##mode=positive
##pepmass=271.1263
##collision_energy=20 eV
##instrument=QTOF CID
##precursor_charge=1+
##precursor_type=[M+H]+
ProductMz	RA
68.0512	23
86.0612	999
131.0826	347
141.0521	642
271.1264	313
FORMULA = C13H16F2N2O2
PRECURSOR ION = C13H17F2N2O2+
FRAGMENTS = 141.0521 C8H7F2+, 131.0826 C5H11N2O2+, 86.0612 C4H8NO+
RDBE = 6
SMILES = CC(NC(=O)C1CC(O)CN1)c1ccc(F)c(F)c1
NAME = N-[1-(3,4-difluorophenyl)ethyl]-4-hydroxypyrrolidine-2-carboxamide
